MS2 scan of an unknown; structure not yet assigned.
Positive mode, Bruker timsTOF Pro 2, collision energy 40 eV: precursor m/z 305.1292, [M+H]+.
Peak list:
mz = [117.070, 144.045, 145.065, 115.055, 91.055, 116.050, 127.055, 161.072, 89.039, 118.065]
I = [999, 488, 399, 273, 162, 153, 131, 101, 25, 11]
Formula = C19H16N2O2
Smiles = N#CCc1ccc(C(=O)NCCc2cc3ccccc3o2)cc1
